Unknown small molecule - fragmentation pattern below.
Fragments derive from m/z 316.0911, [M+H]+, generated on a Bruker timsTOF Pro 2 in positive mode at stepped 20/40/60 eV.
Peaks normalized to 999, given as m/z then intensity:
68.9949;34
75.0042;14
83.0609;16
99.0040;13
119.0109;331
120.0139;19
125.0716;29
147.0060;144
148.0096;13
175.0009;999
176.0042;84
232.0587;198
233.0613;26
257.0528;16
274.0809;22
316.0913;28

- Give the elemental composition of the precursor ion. C13H13F3N3O3+
- Provide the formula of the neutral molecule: C13H12F3N3O3
- Translate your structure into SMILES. C(=O)(NC(CC)c1noc(C)n1)c1cc(F)c(F)c(O)c1F
- Chemical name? 2,4,5-trifluoro-3-hydroxy-N-[1-(5-methyl-1,2,4-oxadiazol-3-yl)propyl]benzamide
